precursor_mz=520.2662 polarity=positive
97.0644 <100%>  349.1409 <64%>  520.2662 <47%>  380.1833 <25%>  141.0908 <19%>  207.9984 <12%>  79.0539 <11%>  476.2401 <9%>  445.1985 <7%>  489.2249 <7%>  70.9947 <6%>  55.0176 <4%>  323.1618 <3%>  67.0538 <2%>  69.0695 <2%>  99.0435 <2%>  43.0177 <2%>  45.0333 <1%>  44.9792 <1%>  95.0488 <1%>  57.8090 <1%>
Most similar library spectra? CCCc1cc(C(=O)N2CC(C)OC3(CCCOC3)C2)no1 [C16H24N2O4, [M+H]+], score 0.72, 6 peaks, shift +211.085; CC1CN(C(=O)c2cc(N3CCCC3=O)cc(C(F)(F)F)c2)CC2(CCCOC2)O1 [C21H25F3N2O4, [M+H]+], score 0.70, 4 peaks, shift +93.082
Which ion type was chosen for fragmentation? [M+H]+
Which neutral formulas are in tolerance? C18H43FN7O3PS2 (-0.2 ppm), C27H33N7O4 (-0.9 ppm), C25H42ClNO8 (-1.9 ppm), C27H36ClF2N5O (+2.5 ppm), C23H43ClN5O2PS (+4.9 ppm); 108 CHNOPSFCl formulas within 5 ppm
Molecular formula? C27H33N7O4
State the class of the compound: Benzenoids > Benzene and substituted derivatives > N-phenylureas
Output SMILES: C1CC2(CCC1n1ncc3c(N4CC5CCC(C4)O5)nc(-c4ccc(NC(=O)NC)cc4)nc31)OCCO2
Instrument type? Orbitrap ID-X
Collision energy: stepped or merged NCE 20/45/60
